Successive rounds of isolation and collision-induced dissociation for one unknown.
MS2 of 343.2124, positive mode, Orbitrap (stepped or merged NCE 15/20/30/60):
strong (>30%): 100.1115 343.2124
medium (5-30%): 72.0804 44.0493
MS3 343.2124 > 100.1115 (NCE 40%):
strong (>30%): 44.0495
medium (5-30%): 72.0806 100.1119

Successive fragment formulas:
C19H27N4O2+ -(C13H13N3O2)-> C6H14N+
- Adduct: [M+H]+
- Neutral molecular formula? C19H26N4O2
- Connectivity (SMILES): CCOC(=O)c1c(C)nc2n(CCN(CC)CC)c3ccccc3n12
